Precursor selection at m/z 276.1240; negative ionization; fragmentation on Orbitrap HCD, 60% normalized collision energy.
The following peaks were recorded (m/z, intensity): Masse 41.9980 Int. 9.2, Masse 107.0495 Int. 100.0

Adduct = [M-H]-
Formula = C15H19NO4
Fragments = 41.9980 CNO-
Diagnostic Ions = 41.9980 = cyanate
Groups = carboxylic acid; carbamate; benzene ring; piperidine
Smiles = c1ccc(COC(=O)N2CC(C(=O)O)CCC2C)cc1
